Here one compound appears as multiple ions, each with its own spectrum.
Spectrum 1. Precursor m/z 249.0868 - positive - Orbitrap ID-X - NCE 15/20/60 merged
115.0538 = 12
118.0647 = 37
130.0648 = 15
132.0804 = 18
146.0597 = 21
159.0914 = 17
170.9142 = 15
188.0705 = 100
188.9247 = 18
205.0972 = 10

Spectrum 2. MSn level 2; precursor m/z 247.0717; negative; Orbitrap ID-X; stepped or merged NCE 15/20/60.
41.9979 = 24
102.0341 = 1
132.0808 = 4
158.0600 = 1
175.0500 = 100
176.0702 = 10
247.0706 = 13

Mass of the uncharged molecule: 248.0795 from 249.0868 as [M+H]+; 248.0790 from 247.0717 as [M-H]-.
1. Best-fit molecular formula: C12H12N2O4
2. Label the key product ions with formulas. from the [M-H]- precursor, 176.0702 C10H10NO2-, 175.0500 C9H7N2O2-, 132.0808 C9H10N-, 41.9979 CNO-
3. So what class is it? Imidazolidines
4. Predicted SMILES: O=C(O)CCC1(c2ccccc2)NC(=O)NC1=O
5. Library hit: 3-(2,5-dioxo-4-phenylimidazolidin-4-yl)propanoic acid
